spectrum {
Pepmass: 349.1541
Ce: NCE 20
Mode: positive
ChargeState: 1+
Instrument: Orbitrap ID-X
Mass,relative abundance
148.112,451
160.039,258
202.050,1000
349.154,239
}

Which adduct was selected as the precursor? [M+H]+. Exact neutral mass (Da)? 348.1474. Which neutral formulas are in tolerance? C21H20N2O3 (-1.6 ppm), C10H22F2N4O7 (+3.4 ppm), C15H26Cl2N4O (-4.4 ppm); 32 CHNOPSFCl formulas within 5 ppm. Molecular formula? C21H20N2O3. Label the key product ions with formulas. 202.050 C11H8NO3+; 160.039 C9H6NO2+; 148.112 C10H14N+. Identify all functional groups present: amide; imide; benzene ring. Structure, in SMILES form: CC1CN(C(=O)CCN2C(=O)c3ccccc3C2=O)Cc2ccccc21.
